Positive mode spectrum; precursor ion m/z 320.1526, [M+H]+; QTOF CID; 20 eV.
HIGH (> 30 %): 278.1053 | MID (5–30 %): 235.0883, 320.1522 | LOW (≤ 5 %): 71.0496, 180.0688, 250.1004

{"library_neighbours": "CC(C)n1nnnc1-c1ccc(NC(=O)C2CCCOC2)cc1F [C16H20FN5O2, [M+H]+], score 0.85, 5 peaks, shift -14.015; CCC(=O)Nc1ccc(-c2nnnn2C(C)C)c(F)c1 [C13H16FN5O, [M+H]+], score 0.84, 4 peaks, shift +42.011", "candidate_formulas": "C14H25NO5S (-0.1 ppm), C15H18FN5O2 (+2.7 ppm), C11H23F2NO7 (+3.3 ppm), C15H27ClNO2P (-4.6 ppm), C20H18FN3 (-9.9 ppm); 35 CHNOPSFCl formulas within 10 ppm", "formula": "C15H18FN5O2", "fragments": "278.1053 C12H13FN5O2+", "neutral_losses": "C3H6 (propene) to 278.1053", "rdbe": "9", "groups": "amide; benzene ring; aryl fluoride", "smiles": "CC(C)n1nnnc1-c1ccc(NC(=O)C2CCCO2)cc1F"}
